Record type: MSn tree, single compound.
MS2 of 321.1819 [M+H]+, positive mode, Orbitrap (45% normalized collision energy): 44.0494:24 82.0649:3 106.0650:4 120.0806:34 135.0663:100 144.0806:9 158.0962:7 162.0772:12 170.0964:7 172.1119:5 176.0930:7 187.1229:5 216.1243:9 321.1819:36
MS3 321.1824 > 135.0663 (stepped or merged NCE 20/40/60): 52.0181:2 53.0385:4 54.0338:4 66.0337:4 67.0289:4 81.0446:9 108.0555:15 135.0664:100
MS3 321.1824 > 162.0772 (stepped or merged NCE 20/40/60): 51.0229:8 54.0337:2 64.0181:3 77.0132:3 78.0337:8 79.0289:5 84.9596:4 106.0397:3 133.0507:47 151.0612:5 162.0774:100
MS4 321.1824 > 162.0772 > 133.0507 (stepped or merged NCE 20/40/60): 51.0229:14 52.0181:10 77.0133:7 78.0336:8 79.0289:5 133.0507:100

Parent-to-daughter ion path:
C18H21N6+ -(C12H14N2)-> C6H7N4+
C18H21N6+ -(C11H13N)-> C7H8N5+ -(CH3N)-> C6H5N4+
Formula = C18H20N6
Smiles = Cn1ncc2c(N3CC4CN(c5ccccc5)CC4C3)ncnc21
